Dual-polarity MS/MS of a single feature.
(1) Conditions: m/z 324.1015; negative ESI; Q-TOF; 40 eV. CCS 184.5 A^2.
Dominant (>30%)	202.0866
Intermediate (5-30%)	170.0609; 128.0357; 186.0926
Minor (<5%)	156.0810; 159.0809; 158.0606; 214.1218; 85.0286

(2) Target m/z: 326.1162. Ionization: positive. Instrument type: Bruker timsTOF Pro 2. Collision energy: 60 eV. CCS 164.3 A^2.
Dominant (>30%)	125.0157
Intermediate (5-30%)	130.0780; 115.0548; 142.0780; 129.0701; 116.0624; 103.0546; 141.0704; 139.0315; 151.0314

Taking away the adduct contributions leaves 325.1088 from 324.1015 as [M-H]-; 325.1089 from 326.1162 as [M+H]+.
Question: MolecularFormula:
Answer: C16H20ClNO4
Question: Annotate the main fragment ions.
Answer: from the [M-H]- precursor, 202.0866 C12H12NO2-, 186.0926 C12H12NO-, 170.0609 C11H8NO-, 156.0810 C11H10N-, 128.0357 C5H6NO3-
Question: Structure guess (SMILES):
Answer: CCC(NC(=O)C1(c2ccccc2Cl)CCOCC1)C(=O)O
